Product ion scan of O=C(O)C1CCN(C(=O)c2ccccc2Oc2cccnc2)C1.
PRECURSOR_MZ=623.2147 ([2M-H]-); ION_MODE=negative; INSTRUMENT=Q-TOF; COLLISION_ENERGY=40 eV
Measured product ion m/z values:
           Product m/z relative abundance (%)             assignment
====================================================================
               147.092                      3
               213.067                     32             C12H9N2O2-
               267.114                      8            C16H15N2O2-
               311.104                    100            C17H15N2O4-
Ion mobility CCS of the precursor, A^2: 253.4
